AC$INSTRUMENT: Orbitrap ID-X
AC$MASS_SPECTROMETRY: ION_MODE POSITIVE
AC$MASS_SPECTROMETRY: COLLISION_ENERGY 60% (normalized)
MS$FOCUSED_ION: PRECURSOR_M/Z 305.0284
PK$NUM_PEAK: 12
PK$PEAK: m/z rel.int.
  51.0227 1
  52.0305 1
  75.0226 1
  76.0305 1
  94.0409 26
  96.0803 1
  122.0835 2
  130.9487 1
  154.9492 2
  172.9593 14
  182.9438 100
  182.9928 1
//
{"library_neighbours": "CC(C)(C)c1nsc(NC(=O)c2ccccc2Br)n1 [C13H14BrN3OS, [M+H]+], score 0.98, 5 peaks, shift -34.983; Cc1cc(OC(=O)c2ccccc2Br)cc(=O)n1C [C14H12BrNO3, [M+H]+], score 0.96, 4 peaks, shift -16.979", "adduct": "[M+H-H2O]+", "formula": "C14H15BrN2O2", "fragments": "182.9438 C7H4BrO+; 94.0409 C6H6O+", "groups": "amide; alcohol; benzene ring; aryl bromide", "smiles": "Cn1cccc1C(O)CNC(=O)c1ccccc1Br"}
